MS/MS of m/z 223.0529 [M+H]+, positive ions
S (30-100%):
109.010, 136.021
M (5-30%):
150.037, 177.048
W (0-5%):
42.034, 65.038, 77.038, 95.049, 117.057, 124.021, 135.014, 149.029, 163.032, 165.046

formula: C10H10N2O2S
precursor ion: C10H11N2O2S+
smiles: n1c(N(C)CC(=O)O)sc2ccccc12
instrument: Orbitrap ID-X
collision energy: NCE 60%
